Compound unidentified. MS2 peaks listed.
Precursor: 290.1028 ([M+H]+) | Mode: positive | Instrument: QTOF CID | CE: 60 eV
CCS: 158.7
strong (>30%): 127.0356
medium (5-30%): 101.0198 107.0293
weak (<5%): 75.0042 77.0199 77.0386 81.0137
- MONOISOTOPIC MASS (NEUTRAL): 289.0948
- Parent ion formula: C13H18F2NO2S+
- Annotated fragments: 127.0356 C7H5F2+; 107.0293 C7H4F+; 77.0386 C6H5+
- Write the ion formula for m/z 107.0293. C7H4F+
- Name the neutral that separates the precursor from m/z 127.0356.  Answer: C6H13NO2S
- Diagnostic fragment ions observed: 77.0386 = phenyl
- What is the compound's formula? C13H17F2NO2S
- Double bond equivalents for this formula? 5
- Functional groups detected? sulfone, tertiary amine, benzene ring, aryl fluoride
- Canonical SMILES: CCN(Cc1cccc(F)c1F)C1CCS(=O)(=O)C1
